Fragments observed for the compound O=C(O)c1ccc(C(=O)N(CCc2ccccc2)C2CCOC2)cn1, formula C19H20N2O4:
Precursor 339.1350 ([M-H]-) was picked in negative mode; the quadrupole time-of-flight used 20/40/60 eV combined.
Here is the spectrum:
295.1462 999 C18H19N2O2-
339.1371 859 C19H19N2O4-
191.0827 225 C10H11N2O2-
216.1031 81 C13H14NO2-
78.0354 43 C5H4N-
225.1038 38 C14H13N2O-
204.0898 33 C11H12N2O2-
265.1352 28 C17H17N2O-
120.0449 24 C7H6NO-
196.0773 21
